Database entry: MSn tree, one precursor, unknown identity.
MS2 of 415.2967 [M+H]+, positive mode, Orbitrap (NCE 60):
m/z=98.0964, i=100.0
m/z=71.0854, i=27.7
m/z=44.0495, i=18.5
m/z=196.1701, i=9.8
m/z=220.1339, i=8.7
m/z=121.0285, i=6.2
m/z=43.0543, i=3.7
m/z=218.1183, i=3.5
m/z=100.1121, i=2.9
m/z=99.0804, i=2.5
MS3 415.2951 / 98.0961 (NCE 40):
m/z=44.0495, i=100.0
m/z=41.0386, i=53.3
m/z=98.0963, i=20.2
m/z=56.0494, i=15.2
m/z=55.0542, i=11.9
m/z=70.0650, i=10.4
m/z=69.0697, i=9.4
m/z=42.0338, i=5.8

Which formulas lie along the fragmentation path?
C25H39N2O3+, minus C19H27NO3 gives C6H12N+
Q: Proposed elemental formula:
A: C25H38N2O3
Q: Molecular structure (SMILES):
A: c1(OCC2CCCN(C(=O)C(CC)CC)C2)ccc(C(=O)N2CCC(C)CC2)cc1
Q: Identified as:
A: 2-ETHYL-1-(3-{[4-(4-METHYLPIPERIDINE-1-CARBONYL)PHENOXY]METHYL}PIPERIDIN-1-YL)BUTAN-1-ONE
